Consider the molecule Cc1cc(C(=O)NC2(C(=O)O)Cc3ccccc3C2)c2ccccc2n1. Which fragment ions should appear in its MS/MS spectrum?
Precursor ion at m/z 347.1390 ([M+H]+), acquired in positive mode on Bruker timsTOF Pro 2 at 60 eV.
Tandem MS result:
273.139  7 [C19H17N2+], 244.112  4, 232.112  4, 231.104  5, 230.097  6, 187.087  15 [C11H11N2O+], 160.076  5 [C10H10NO+], 159.092  12 [C10H11N2+], 143.073  100 [C10H9N+], 142.065  10 [C10H8N+], 130.065  4 [C9H8N+], 129.057  4 [C9H7N+], 128.050  6 [C9H6N+], 117.060  3, 115.055  7 [C9H7+], 103.054  3 [C8H7+]
CCS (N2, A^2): 187.2
